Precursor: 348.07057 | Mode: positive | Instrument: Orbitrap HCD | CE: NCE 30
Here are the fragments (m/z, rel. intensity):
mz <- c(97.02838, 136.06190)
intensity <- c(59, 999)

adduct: [M+H]+
formula: C10H14N5O7P
np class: Carbohydrates > Nucleosides > Purine nucleos(t)ides
name: 5'-adenylic acid
smiles: Nc1ncnc2c1ncn2C1OC(COP(=O)(O)O)C(O)C1O
